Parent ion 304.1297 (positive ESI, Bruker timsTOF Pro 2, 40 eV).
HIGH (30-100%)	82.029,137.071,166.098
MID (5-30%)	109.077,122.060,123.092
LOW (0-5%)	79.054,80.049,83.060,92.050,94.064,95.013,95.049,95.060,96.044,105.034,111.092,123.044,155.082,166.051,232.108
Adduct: [M+H]+
Neutral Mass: 303.1219
Candidate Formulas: C15H17N3O4 (+1.7 ppm), C16H13N7 (-2.7 ppm), C10H23F2N3OS2 (-8.7 ppm); 37 CHNOPSFCl formulas within 10 ppm
Formula: C15H17N3O4
Smiles: CCc1nn(C)cc1C(=O)N1CCc2occc2C1C(=O)O
